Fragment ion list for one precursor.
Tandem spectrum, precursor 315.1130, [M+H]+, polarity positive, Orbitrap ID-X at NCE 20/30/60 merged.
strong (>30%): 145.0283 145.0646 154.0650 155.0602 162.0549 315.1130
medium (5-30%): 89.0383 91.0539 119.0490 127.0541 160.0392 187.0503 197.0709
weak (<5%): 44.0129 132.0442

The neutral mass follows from [M+H]+ as 315.1130 - 1.0073 = 314.1057 Da.
Candidates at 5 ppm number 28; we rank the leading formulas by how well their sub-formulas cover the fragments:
C11H16FN6O2P +0.3 ppm, 100%
C20H14N2O2 +0.6 ppm, 100%
C10H12F2N8O2 +1.9 ppm, 100%
C17H15FN2O3 -3.0 ppm, 100%
C8H17F2N6O3P -3.4 ppm, 94%
Equal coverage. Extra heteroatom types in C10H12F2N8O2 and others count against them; C20H14N2O2 stands (+0.6 ppm, RDBE 15).
Observed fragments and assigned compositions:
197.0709 C12H9N2O+, loss of C8H6O
187.0503 C10H7N2O2+, loss of C10H8
162.0549 C9H8NO2+, loss of C11H7N
154.0650 C11H8N+, loss of C9H7NO2
145.0283 C9H5O2+, loss of C11H10N2
119.0490 C8H7O+, loss of C12H8N2O
91.0539 C7H7+, loss of C13H8N2O2; benzyl/tropylium
Fragment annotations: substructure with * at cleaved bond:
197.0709 *C(=O)NN=Cc1cccc2ccccc12
187.0503 *C=NNC(=O)c1cc2ccccc2o1
162.0549 *NC(=O)c1cc2ccccc2o1
154.0650 *N=Cc1cccc2ccccc12
Answer: C20H14N2O2, O=C(NN=Cc1cccc2ccccc12)c1cc2ccccc2o1
